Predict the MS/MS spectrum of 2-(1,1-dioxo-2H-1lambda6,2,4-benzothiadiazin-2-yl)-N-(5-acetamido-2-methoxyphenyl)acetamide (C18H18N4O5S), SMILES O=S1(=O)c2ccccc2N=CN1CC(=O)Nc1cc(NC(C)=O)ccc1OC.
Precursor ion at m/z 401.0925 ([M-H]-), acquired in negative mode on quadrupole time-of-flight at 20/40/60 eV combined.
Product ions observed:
- ABUNDANT, above 30% of base peak: 117.0459, 181.0077, 401.0925
- LESS ABUNDANT, 5-30%: 131.0619, 175.0146, 189.0541, 190.0381, 195.0238, 204.0777, 205.0616, 221.0026, 337.1313
